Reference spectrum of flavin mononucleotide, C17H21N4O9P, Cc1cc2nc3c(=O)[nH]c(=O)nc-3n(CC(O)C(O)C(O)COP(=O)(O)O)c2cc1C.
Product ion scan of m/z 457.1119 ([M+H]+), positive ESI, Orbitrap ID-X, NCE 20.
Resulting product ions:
strong (>30%): 243.0872 [C12H11N4O2+] 359.1345 [C17H19N4O5+] 439.1013 [C17H20N4O8P+] 457.1120 [C17H22N4O9P+]
medium (5-30%): 81.0330 [C5H5O+] 98.9840 [H4O4P+] 99.0435 [C5H7O2+] 117.0541 [C5H9O3+] 257.1026 341.1234 377.1430 414.1055
